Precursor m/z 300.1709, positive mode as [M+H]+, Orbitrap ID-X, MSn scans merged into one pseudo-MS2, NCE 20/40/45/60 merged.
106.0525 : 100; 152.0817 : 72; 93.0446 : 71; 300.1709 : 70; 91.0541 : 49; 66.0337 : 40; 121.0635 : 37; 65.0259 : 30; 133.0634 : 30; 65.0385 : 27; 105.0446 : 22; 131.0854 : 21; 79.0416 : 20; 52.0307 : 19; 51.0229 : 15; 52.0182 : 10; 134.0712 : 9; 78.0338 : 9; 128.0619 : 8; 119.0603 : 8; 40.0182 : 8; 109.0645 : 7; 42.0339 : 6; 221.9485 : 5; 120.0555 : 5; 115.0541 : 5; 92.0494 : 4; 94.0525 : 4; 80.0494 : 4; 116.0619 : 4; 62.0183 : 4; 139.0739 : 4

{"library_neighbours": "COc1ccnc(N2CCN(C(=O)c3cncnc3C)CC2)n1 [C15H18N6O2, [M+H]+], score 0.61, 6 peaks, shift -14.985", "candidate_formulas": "C17H21N3O2 (+0.8 ppm), C12H24F3N3S (-2.3 ppm), C11H27Cl2N5 (-2.4 ppm), C14H25ClF3N (+2.9 ppm); 11 CHNOPSFCl formulas within 5 ppm", "formula": "C17H21N3O2", "fragments": "152.0817 C7H10N3O+, 106.0525 C6H6N2+, 93.0446 C5H5N2+", "smiles": "C1CN(c2cc(COC)ncn2)CC1c1ccccc1OC"}
